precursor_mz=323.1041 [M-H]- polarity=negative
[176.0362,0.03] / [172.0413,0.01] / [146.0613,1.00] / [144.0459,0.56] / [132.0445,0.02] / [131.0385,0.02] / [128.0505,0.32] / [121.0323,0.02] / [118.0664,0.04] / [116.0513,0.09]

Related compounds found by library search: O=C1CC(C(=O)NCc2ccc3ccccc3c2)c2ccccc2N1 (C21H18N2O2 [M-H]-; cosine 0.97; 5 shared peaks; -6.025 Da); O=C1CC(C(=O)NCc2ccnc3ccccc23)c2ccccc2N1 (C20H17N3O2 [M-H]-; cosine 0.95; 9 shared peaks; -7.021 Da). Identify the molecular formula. C18H16N2O4. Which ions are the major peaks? 146.0613 C9H8NO-; 144.0459 C9H6NO-; 128.0505 C9H6N-; 118.0664 C8H8N-; 116.0513 C8H6N-. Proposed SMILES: OC(=O)c1ccc(CNC(=O)C2CC(=O)Nc3ccccc32)cc1. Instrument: Bruker timsTOF Pro 2. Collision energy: 40 eV. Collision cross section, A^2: 169.1.
